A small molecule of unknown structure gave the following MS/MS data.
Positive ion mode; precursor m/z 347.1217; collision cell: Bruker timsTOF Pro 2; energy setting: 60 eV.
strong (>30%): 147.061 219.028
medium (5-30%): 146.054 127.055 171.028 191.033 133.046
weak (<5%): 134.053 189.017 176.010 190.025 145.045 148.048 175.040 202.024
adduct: [M+H]+
precursor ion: C18H20FN2O2S+
formula: C18H19FN2O2S
smiles: Cc1sc(C(=O)NC2CCC(=O)N(C)C2)cc1-c1ccc(F)cc1
